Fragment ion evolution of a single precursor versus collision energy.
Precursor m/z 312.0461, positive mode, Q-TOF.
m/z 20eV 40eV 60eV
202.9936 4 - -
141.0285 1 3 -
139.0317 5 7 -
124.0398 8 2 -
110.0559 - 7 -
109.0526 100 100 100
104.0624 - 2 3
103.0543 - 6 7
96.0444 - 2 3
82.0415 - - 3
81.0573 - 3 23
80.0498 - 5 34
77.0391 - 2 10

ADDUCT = [M+H]+
FRAGMENTS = 109.0526 C6H7NO+, 81.0573 C5H7N+, 80.0498 C5H6N+
FORMULA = C14H14ClNO3S
SMILES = Cc1cc(S(=O)(=O)Nc2cccc(O)c2)c(C)cc1Cl
